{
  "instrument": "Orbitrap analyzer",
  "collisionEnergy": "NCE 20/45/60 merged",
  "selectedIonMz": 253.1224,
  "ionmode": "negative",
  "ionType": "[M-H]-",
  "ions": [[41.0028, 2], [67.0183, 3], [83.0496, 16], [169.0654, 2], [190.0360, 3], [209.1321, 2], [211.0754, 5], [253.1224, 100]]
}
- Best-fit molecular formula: C17H18O2
- What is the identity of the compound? Benvitimod
- Report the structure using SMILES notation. CC(C)c1c(O)cc(C=Cc2ccccc2)cc1O
